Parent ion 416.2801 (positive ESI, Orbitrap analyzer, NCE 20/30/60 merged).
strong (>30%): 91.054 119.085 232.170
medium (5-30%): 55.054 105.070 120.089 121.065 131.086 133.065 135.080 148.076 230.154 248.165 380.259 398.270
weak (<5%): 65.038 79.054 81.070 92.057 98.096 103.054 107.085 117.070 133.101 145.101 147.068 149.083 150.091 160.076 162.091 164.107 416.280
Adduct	[M+H]+
Precursor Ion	C25H38NO4+
Fragments	232.170 C15H22NO+, 133.065 C9H9O+, 119.085 C9H11+, 91.054 C7H7+, 55.054 C4H7+
Diagnostic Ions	91.054 = benzyl/tropylium
Formula	C25H37NO4
Smiles	OCc1cc(C(O)CNCCCCCCOCCCCc2ccccc2)ccc1O
Name	salmeterol
